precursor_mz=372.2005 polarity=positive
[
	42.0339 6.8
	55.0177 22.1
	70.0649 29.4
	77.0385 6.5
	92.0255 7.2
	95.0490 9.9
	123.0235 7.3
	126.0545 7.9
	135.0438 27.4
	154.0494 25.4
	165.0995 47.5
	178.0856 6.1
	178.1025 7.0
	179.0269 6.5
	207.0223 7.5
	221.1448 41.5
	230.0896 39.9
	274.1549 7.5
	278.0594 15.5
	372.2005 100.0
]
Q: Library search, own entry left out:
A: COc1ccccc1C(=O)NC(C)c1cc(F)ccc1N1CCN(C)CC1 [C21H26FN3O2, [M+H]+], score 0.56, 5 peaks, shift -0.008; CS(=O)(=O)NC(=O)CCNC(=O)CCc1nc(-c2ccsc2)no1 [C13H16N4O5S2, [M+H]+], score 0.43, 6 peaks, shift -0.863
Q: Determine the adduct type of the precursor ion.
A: [M+Na]+
Q: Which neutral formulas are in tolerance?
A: C17H27N5O3 (-0.3 ppm), C12H27F4N5O2 (+3.4 ppm), C14H28FN5O4 (-3.6 ppm), C17H30ClF2N3 (+4.7 ppm); 9 CHNOPSFCl formulas within 5 ppm
Q: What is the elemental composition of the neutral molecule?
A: C17H27N5O3
Q: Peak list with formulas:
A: 230.0896 C10H13N3NaO2+, 165.0995 C7H14N2NaO+, 70.0649 C4H8N+
Q: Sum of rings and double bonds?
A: 7
Q: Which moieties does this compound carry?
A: amide, urea
Q: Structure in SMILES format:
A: CCc1n[nH]c(=O)c(CNC(=O)N2CCCN(C(C)=O)CC2)c1CC
Q: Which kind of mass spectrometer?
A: Orbitrap ID-X, MSn scans merged into one pseudo-MS2
Q: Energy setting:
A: merged NCE 20/30/40/60
